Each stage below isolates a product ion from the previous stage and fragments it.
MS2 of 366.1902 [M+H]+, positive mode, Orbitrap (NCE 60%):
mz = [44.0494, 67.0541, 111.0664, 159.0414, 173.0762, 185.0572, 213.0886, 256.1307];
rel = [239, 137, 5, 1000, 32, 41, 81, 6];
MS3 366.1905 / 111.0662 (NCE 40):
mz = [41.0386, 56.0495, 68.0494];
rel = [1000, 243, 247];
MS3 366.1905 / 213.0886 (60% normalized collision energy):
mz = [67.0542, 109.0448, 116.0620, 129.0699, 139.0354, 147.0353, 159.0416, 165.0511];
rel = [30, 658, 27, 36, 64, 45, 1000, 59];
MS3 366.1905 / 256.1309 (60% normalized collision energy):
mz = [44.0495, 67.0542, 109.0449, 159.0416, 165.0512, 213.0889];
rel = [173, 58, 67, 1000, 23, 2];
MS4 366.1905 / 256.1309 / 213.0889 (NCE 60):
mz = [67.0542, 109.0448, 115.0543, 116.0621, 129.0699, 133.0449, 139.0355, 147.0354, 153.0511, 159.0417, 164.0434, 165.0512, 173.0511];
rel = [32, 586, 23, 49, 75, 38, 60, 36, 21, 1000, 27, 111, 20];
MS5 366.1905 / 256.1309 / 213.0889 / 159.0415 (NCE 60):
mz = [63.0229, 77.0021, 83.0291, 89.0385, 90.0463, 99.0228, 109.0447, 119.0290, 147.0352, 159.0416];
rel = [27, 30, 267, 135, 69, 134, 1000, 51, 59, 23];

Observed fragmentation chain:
C18H23F3N5+, minus C14H16F3N gives C4H7N4+
C18H23F3N5+, minus C6H11N5 gives C12H12F3+
C18H23F3N5+, minus C4H6N4 gives C14H17F3N+, minus C2H5N gives C12H12F3+, minus C4H6 gives C8H6F3+
Question: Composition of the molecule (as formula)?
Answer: C18H22F3N5
Question: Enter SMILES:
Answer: CC(NC1CCCC1c1cccc(C(F)(F)F)c1)c1nnnn1C1CC1
